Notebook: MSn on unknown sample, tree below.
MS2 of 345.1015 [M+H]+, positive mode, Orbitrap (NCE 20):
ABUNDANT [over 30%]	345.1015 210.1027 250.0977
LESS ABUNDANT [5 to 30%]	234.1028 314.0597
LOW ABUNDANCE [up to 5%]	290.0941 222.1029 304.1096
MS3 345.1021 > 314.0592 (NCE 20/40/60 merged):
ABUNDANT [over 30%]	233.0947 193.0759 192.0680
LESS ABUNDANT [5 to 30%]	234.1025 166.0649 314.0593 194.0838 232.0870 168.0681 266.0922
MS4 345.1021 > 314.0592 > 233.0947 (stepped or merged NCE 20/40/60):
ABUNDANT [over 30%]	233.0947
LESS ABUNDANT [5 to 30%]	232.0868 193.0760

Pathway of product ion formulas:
C16H17N4O3S+ -(CH5N)-> C15H12N3O3S+ -(HO3S)-> C15H11N3+
Predicted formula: C16H16N4O3S. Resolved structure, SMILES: CNS(=O)(=O)CC(=O)Nc1ccc(-n2ncc3ccccc32)cc1.
